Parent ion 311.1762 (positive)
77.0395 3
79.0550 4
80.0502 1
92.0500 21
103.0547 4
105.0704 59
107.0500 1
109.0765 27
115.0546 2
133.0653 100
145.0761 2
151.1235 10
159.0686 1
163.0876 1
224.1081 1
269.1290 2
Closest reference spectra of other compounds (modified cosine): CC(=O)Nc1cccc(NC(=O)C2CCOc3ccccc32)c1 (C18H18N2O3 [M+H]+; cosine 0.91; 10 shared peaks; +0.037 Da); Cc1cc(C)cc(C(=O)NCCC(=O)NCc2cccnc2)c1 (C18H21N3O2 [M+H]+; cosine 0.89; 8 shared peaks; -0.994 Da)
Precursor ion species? [M+H]+
Monoisotopic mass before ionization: 310.1681
Top-ranked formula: C19H22N2O2
Product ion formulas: 133.0653 C9H9O+; 109.0765 C6H9N2+; 105.0704 C8H9+
Which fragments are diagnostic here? 77.0395 = phenyl
Give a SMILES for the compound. CC(C)N(Cc1ccccn1)C(=O)C1CCc2ccccc2O1
Which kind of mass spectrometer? Bruker timsTOF Pro 2
Which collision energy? 40 eV
CCS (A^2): 170.2
